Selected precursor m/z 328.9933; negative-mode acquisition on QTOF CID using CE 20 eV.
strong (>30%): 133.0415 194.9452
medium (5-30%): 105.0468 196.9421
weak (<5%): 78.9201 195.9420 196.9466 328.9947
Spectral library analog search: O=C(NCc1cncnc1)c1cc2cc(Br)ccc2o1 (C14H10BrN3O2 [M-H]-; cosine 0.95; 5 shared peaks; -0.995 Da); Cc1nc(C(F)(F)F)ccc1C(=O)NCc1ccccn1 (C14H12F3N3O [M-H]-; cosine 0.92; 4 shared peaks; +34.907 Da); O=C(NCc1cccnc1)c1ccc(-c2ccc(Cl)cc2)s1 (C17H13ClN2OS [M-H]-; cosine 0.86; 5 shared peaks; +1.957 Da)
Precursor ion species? [M-H]-
Neutral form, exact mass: 330.0004
Molecular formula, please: C15H11BrN2O2
Major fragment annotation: 194.9452 C8H4BrO-, 133.0415 C7H5N2O-, 105.0468 C6H5N2-
Which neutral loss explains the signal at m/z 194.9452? C7H6N2O
Structure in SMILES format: O=C(NCc1ccncc1)c1cc2cc(Br)ccc2o1
